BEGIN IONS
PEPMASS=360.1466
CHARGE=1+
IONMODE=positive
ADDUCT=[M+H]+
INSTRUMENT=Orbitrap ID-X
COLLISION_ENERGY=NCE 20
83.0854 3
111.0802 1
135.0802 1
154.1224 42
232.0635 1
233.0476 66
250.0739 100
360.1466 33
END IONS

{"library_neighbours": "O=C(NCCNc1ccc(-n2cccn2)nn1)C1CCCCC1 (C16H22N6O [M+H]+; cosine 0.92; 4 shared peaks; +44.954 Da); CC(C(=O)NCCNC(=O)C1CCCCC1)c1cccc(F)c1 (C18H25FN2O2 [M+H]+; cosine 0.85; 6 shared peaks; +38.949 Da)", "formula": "C19H22ClN3O2", "fragments": "250.0739 C12H13ClN3O+; 233.0476 C12H10ClN2O+; 154.1224 C9H16NO+", "groups": "amide, benzene ring, aryl chloride", "smiles": "O=C(CC1CCCC1)NCCn1nc(-c2ccc(Cl)cc2)ccc1=O"}
